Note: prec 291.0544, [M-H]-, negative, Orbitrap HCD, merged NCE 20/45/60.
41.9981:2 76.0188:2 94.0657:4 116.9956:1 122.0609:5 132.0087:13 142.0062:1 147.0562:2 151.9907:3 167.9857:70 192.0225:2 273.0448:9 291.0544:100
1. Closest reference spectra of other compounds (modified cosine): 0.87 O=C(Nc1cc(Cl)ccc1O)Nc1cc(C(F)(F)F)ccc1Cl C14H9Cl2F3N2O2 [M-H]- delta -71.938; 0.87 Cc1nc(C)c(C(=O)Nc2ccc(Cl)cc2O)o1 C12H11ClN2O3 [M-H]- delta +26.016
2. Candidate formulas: C11H16O7S (0.0 ppm), C14H13ClN2O3 (+0.7 ppm), C10H14FN2O5P (-2.6 ppm), C8H17FO8S (-3.9 ppm); 29 CHNOPSFCl formulas within 5 ppm
3. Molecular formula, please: C14H13ClN2O3
4. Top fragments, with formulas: 273.0448 C14H10ClN2O2-, 167.9857 C7H3ClNO2-, 132.0087 C7H2NO2-
5. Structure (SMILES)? CCc1cc(C(=O)Nc2ccc(Cl)cc2O)cc(=O)[nH]1
